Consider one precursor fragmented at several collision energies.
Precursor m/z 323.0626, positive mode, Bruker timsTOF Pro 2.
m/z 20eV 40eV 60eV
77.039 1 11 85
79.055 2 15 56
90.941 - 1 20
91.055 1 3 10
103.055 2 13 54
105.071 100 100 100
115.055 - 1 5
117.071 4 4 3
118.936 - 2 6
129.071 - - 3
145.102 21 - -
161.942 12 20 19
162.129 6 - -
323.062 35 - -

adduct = [M+H]+
fragments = 161.942 C4HClNO2S+, 145.102 C11H13+, 105.071 C8H9+, 103.055 C8H7+, 79.055 C6H7+, 77.039 C6H5+
formula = C15H15ClN2O2S
smiles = C=CCN(CCc1ccccc1)C(=O)c1snc(O)c1Cl
